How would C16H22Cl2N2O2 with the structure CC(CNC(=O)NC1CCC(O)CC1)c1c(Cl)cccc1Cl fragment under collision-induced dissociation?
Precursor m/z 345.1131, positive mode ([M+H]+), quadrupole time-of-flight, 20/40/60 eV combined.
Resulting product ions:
strong (>30%): 345.114 158.977
medium (5-30%): 247.041 204.035 187.008 81.071
weak (<5%): 327.104 123.000 116.108 98.097 79.055
